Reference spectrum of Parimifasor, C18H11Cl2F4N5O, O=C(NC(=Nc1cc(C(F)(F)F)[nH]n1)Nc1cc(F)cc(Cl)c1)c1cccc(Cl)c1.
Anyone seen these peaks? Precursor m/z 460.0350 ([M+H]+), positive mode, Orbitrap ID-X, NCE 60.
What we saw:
44.0130 28 CH2NO+
110.9996 29 C6H4Cl+
113.0150 27 C6H6Cl+
129.0100 201
138.9944 999 C7H4ClO+
152.0431 42
156.0210 76 C7H7ClNO+
285.0160 46
